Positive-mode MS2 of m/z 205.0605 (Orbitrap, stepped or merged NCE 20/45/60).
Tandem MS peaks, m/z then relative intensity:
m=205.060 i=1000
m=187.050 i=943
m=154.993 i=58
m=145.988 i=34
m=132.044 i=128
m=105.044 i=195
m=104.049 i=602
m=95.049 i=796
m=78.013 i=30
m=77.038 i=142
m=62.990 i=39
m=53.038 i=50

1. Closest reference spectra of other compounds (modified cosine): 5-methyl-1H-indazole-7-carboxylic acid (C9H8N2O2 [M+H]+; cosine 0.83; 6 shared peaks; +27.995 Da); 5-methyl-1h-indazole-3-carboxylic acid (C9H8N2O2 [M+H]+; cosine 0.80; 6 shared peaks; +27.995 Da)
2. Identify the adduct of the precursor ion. [M+H]+
3. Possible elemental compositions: C10H8N2O3 (-1.3 ppm), C6H12F3O2P (+2.6 ppm), C5H9ClN6O (+2.9 ppm); 5 CHNOPSFCl formulas within 5 ppm
4. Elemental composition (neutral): C10H8N2O3
5. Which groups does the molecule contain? carboxylic acid; benzene ring; pyrazole
6. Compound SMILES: O=C(O)c1nn(-c2ccccc2)cc1O
